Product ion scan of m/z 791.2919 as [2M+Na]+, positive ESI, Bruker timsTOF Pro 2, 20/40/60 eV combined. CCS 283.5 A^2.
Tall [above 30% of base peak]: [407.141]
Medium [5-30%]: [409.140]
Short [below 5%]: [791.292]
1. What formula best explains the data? C21H24N2O3S
